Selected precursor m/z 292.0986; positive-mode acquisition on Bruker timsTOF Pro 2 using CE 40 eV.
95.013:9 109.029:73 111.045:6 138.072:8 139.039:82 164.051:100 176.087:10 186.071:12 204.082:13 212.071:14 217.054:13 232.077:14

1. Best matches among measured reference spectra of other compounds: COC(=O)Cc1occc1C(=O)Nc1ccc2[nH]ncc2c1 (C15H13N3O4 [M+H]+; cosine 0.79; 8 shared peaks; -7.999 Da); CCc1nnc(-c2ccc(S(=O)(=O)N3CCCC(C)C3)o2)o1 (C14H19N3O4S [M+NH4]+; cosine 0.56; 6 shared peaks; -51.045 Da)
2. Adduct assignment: [M+H]+
3. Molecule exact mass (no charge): 291.0907
4. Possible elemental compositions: C7H16ClF2N5O3 (+1.2 ppm), C15H14FNO4 (+2.2 ppm), C11H19ClN3O2P (+3.4 ppm); 36 CHNOPSFCl formulas within 10 ppm
5. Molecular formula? C15H14FNO4
6. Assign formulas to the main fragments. 232.077 C13H11FNO2+, 217.054 C12H8FNO2+, 212.071 C13H10NO2+, 204.082 C12H11FNO+, 186.071 C12H9FN+, 176.087 C11H11FN+, 139.039 C7H7O3+, 109.029 C6H5O2+
7. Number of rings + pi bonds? 9
8. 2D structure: c1(C(=O)Nc2ccc(C)c(F)c2)ccoc1CC(=O)OC
